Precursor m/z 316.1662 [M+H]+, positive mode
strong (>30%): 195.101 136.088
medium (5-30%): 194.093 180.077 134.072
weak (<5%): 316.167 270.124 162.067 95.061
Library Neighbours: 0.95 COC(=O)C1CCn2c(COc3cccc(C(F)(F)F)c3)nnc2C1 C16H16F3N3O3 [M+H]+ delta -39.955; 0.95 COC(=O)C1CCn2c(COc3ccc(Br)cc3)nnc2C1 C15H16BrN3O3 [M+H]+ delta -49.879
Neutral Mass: 315.1583
Formula: C17H21N3O3
Precursor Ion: C17H22N3O3+
Smiles: n1nc(COc2ccccc2CC)n2c1CC(C(=O)OC)CC2
Name: methyl 3-[(2-ethylphenoxy)methyl]-5H,6H,7H,8H-[1,2,4]triazolo[4,3-a]pyridine-7-carboxylate
Instrument: Bruker timsTOF Pro 2
Collision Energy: 40 eV
Ccs: 175.6
